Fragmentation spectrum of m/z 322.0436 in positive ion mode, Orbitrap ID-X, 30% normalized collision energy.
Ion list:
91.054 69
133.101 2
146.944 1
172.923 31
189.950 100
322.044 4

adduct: [M+H]+
precursor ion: C15H17BrNO2+
formula: C15H16BrNO2
groups: amide, benzene ring, furan, aryl bromide
smiles: CC(CCc1ccccc1)NC(=O)c1ccc(Br)o1
